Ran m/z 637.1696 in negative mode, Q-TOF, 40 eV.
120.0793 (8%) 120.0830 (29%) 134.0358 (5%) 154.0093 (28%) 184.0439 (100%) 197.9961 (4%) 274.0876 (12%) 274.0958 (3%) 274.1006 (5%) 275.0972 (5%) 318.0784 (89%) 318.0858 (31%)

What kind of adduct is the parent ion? [2M-H]-. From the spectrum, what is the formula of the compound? C16H17NO4S. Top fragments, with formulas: 184.0439 C8H10NO2S-; 154.0093 C7H6O2S-; 134.0358 C8H6O2-; 120.0830 C8H10N-. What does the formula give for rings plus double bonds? 9. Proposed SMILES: CCN(c1ccccc1)S(=O)(=O)c1cc(C(=O)O)ccc1C. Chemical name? 3-[ethyl(phenyl)sulfamoyl]-4-methylbenzoic acid.
